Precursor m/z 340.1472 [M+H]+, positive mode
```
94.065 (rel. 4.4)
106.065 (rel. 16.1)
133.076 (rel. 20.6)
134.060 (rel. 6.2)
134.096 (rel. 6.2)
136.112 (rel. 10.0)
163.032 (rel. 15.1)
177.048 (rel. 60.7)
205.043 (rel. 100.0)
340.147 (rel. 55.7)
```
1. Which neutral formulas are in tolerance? C17H23FNO3P (-0.1 ppm), C19H21N3OS (-1.8 ppm), C21H22ClNO (+2.7 ppm); 25 CHNOPSFCl formulas within 5 ppm
2. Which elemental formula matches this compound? C19H21N3OS
3. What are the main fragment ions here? 205.043 C10H9N2OS+, 177.048 C9H9N2S+, 163.032 C8H7N2S+, 136.112 C9H14N+, 134.096 C9H12N+, 134.060 C8H8NO+, 133.076 C8H9N2+, 106.065 C7H8N+
4. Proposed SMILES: Cc1cccc2[nH]c(SCC(=O)N(c3ccccc3)C(C)C)nc12
5. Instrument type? Orbitrap ID-X
6. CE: stepped or merged NCE 20/30/60
